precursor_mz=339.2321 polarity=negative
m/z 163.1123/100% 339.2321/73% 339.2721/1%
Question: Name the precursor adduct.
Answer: [M-H]-
Question: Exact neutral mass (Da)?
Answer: 340.2402
Question: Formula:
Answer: C23H32O2
Question: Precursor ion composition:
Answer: C23H31O2-
Question: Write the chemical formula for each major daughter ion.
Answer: 163.1123 C11H15O-
Question: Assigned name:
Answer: Antioxidant 2246
Question: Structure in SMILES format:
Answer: Cc1cc(Cc2cc(C)cc(C(C)(C)C)c2O)c(O)c(C(C)(C)C)c1
Question: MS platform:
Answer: Orbitrap ID-X
Question: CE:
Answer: merged NCE 20/45/60
